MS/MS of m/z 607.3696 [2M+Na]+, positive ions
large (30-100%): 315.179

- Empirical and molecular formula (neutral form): C15H24N4O2
- Which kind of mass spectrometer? Bruker timsTOF Pro 2
- CE: 40 eV
- CCS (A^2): 249.9
